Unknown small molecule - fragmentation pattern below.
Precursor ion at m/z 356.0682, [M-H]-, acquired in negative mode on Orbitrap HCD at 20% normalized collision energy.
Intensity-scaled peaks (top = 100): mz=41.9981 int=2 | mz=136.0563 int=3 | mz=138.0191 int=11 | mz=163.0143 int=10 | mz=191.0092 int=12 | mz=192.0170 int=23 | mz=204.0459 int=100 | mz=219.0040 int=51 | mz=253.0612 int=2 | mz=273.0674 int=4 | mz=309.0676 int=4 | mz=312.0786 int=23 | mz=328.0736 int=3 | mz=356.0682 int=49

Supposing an [M-H]- ion, M works out to 356.0682 + 1.0073 = 357.0755 Da.
Mass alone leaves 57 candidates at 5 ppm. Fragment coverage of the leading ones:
C12H13ClFN7O3 +0.7 ppm, 100%
C15H14F3N3O2S -1.1 ppm, 100%
C11H13FN7O4P +1.1 ppm, 100%
C17H12FN3O5 -1.7 ppm, 100%
C16H18F2NO2PS -2.6 ppm, 100%
Fragment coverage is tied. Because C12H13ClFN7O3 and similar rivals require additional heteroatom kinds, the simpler C17H12FN3O5 is chosen (-1.7 ppm; RDBE 13).
Breaking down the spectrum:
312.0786 C16H11FN3O3-, loss of CO2
219.0040 C9H3N2O5-, loss of C8H8FN
192.0170 C8H4N2O4-, loss of C9H7FNO
191.0092 C8H3N2O4-, loss of C9H8FNO
163.0143 C7H3N2O3-, loss of C10H8FNO2
Substructures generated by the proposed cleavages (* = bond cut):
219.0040 *C(=O)Cn1c(=O)oc2cc([N+](=O)[O-])ccc21
192.0170 *Cn1c(=O)oc2cc([N+](=O)[O-])ccc21
191.0092 *Cn1c(=O)oc2cc([N+](=O)[O-])ccc21
163.0143 *n1c(=O)oc2cc([N+](*)=O)ccc21
Note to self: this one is C1CN(C(=O)Cn2c(=O)oc3cc([N+](=O)[O-])ccc32)c2cc(F)ccc21, C17H12FN3O5.
